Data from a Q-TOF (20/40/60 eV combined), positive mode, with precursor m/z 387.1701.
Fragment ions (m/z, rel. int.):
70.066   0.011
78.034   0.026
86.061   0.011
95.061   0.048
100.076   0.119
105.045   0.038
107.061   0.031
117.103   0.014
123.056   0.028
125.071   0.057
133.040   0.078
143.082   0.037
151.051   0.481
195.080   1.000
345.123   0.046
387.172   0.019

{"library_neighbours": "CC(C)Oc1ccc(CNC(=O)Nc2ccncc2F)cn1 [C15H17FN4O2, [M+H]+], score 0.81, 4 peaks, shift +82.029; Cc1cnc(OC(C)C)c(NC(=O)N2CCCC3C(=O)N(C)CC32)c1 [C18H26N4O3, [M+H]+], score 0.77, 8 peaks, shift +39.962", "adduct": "[M+H]+", "formula": "C16H26N4O5S", "fragments": "151.051 C7H7N2O2+; 133.040 C7H5N2O+; 125.071 C6H9N2O+; 100.076 C5H10NO+; 95.061 C5H7N2+", "groups": "sulfonamide, urea, pyridine, morpholine", "name": "3-(methanesulfonamidomethyl)-N-[5-methyl-2-(propan-2-yloxy)pyridin-3-yl]morpholine-4-carboxamide", "smiles": "c1nc(OC(C)C)c(NC(=O)N2CCOCC2CNS(C)(=O)=O)cc1C"}
